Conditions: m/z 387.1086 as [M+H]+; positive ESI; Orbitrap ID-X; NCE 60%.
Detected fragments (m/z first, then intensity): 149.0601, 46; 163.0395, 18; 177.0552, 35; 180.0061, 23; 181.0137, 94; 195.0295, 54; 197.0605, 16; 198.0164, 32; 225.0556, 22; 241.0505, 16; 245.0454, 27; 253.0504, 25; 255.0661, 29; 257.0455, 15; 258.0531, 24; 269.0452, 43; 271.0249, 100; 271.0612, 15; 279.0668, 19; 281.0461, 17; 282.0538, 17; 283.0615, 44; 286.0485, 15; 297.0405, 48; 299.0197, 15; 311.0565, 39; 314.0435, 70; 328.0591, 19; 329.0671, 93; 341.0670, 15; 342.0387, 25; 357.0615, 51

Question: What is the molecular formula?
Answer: C20H18O8
Question: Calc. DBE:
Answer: 12
Question: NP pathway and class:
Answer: Shikimates and Phenylpropanoids / Isoflavonoids / Isoflavones
Question: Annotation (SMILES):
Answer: COc1cc(-c2coc3cc4c(c(OC)c3c2=O)OCO4)cc(OC)c1OC
Question: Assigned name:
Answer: Irisflorentin
Question: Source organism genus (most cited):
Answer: Iris
